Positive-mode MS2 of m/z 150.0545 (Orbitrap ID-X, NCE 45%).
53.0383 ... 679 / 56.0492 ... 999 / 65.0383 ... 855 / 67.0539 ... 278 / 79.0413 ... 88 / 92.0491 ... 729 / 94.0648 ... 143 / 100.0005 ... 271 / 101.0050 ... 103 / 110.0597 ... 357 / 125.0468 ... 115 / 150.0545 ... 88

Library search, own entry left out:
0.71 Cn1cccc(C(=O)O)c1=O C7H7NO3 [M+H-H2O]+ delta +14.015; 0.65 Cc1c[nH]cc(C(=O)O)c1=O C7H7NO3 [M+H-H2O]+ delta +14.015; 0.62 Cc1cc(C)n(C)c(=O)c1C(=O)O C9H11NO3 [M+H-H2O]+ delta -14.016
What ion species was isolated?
[M+H-H2O]+
Formula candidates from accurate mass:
C6H11F2NS (-1.4 ppm), C8H9NO3 (-2.7 ppm)
Molecular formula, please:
C8H9NO3
MS2 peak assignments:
125.0468 C6H7NO2+; 110.0597 C6H8NO+; 94.0648 C6H8N+; 92.0491 C6H6N+; 79.0413 C5H5N+
List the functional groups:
carboxylic acid, pyridine
Proposed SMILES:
Cc1ccc(C(=O)O)c(=O)n1C
